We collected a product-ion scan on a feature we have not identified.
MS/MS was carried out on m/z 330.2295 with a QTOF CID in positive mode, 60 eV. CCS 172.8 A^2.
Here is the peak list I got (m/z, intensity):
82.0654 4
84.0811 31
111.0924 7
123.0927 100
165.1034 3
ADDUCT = [M+H]+
FORMULA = C18H27N5O
SMILES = Cc1cnn(C2CCCN(C(=O)CCc3c(C)nn(C)c3C)C2)c1
